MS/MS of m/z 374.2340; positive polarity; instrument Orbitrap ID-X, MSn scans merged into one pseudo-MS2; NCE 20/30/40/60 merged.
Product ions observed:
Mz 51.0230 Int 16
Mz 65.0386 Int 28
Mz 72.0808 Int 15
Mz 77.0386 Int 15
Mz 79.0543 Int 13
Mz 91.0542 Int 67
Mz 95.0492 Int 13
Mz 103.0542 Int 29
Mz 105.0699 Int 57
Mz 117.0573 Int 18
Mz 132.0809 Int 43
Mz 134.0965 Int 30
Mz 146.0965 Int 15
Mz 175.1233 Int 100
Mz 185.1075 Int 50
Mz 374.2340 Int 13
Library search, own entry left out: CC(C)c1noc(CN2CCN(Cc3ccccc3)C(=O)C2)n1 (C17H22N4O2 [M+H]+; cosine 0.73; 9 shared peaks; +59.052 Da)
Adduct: [M+H]+
Possible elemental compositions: C23H27N5 (+0.2 ppm), C19H32FNO5 (+0.7 ppm), C12H29F2N7O4 (+4.9 ppm); 17 CHNOPSFCl formulas within 5 ppm
Formula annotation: C23H27N5
Fingerprint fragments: 91.0542 = benzyl/tropylium, 77.0386 = phenyl
Double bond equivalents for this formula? 13
Chemical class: Organoheterocyclic compounds > Azoles > Pyrazoles
Exam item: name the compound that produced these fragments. SANT-1
Structure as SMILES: Cc1nn(-c2ccccc2)c(C)c1C=NN1CCN(Cc2ccccc2)CC1
